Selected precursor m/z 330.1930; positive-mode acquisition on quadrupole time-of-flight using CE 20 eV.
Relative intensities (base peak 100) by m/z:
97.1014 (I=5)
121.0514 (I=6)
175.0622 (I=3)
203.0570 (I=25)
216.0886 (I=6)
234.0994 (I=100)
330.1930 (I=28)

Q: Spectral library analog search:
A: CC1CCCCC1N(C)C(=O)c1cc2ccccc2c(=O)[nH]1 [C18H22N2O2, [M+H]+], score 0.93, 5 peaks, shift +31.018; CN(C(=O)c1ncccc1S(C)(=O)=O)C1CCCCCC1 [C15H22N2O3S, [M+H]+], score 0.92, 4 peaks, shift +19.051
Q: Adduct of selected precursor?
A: [M+H]+
Q: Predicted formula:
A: C17H23N5O2
Q: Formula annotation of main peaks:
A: 234.0994 C10H12N5O2+, 216.0886 C10H10N5O+, 203.0570 C9H7N4O2+
Q: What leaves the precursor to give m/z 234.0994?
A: C7H12
Q: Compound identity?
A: N-methyl-N-(2-methylcyclohexyl)-3-[3-(pyrimidin-2-yl)-1,2,4-oxadiazol-5-yl]propanamide
Q: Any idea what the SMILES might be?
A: CC1CCCCC1N(C)C(=O)CCc1nc(-c2ncccn2)no1
